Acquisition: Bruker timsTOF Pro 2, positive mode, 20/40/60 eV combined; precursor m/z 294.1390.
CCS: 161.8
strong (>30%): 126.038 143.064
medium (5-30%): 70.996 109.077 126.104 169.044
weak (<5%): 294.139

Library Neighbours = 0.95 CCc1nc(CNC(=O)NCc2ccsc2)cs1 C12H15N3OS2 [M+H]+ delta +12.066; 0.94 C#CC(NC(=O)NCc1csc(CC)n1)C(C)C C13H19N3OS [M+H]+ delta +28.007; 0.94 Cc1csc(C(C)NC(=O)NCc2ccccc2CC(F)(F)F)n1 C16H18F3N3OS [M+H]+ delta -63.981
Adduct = [M+H]+
Neutral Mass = 293.1310
Candidate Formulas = C13H19N5OS (+2.4 ppm), C11H24N3O2PS (-3.3 ppm), C12H21ClFN3O2 (+3.7 ppm), C11H21FN3O3P (+4.3 ppm); 22 CHNOPSFCl formulas within 10 ppm
Formula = C13H19N5OS
Fragments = 169.044 C7H9N2OS+, 143.064 C6H11N2S+, 126.038 C6H8NS+
Smiles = CCc1nc(CNC(=O)NCCc2cnn(C)c2)cs1
